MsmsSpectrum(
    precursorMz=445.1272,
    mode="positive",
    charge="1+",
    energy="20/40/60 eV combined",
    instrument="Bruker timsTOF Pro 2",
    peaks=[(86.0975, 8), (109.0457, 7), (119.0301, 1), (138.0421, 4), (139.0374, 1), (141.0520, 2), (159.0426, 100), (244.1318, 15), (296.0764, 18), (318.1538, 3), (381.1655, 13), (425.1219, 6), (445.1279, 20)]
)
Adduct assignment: [M+H]+
Which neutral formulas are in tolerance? C23H12N10O (+0.8 ppm), C13H23Cl2FN8O4 (-0.9 ppm), C12H14F6N10O2 (-1.4 ppm), C17H19F3N6O3S (+1.8 ppm), C11H19ClF6N8O2 (-5.5 ppm); 308 CHNOPSFCl formulas within 10 ppm
Give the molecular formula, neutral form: C17H19F3N6O3S
Annotated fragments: 425.1219 C17H19F2N6O3S+, 86.0975 C5H12N+
Losses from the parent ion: FH (hydrogen fluoride) to 425.1219
Structural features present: sulfonamide, benzene ring, trifluoromethyl
Report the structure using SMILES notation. CC(C)CC(NS(=O)(=O)Cc1cccc(C(F)(F)F)c1)c1nc(-c2nnc[nH]2)no1
